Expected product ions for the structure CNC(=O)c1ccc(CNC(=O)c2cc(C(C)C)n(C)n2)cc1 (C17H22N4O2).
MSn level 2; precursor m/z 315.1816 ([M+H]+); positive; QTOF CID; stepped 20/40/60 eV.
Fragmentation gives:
{"mzs": [151.0869,120.0811,148.0761,315.1818,108.0683,136.0637,272.1751,90.0463,91.0546,107.0494,118.0412,77.0385], "intensities": [100,70,61,11,11,11,6,4,4,4,3,2]}
